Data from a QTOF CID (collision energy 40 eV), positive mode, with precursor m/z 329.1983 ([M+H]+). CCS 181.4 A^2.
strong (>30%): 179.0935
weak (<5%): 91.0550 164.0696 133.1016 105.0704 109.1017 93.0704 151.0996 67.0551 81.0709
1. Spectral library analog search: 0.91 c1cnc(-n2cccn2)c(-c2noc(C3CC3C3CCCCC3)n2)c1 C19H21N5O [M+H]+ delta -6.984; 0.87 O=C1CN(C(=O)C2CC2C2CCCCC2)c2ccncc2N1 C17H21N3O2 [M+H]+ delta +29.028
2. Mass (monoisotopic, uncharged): 328.1899
3. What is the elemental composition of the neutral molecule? C18H24N4O2
4. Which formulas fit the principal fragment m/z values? 179.0935 C8H11N4O+; 91.0550 C7H7+
5. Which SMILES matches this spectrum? C1CCCCC1(C=C)CC(=O)Nc1n[nH]c2cc(C)n(C)c(=O)c12
